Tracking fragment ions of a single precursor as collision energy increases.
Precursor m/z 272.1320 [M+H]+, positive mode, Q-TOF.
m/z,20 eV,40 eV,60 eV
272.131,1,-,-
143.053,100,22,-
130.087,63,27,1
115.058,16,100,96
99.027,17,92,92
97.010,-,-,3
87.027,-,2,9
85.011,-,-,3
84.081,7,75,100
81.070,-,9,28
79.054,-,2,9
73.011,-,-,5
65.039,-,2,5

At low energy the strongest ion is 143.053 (C7H11OS+), but at high energy 84.081 (C5H10N+) outgrows it.
{"formula": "C13H21NO3S", "name": "1-[2-(thian-4-yl)acetyl]piperidine-2-carboxylic acid", "smiles": "O=C(O)C1CCCCN1C(=O)CC1CCSCC1"}
